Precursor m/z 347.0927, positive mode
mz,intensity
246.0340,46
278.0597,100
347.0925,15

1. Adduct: [M+H]+
2. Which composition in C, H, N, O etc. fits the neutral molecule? C14H14N6O3S
3. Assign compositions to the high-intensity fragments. 278.0597 C12H12N3O3S+, 246.0340 C11H8N3O2S+
4. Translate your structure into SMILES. COC(=O)c1cc(C)nc2nc(SCCn3cncn3)[nH]c(=O)c12
5. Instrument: Bruker timsTOF Pro 2
6. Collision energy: 20 eV
7. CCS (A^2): 174.7
